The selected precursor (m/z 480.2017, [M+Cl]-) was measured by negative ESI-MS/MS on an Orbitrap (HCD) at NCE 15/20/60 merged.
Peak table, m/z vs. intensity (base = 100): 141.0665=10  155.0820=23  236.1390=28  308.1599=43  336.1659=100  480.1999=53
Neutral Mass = 445.2325
Formula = C22H31N5O5
Smiles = CC(C)CC(NC(=O)OCc1ccccc1)C(=O)NC(C(=O)NCC(=O)C=[N+]=[N-])C(C)C
Name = Z-Lvg-chn2
